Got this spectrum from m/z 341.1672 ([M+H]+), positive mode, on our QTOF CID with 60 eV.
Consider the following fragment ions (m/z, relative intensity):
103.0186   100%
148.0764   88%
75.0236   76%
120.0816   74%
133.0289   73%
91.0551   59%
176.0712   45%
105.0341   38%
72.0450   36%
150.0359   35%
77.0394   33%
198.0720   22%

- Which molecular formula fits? C20H21FN2O2
- Which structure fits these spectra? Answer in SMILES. CC1Cc2cccc(F)c2N(C(=O)c2cccc(C(=O)N(C)C)c2)C1
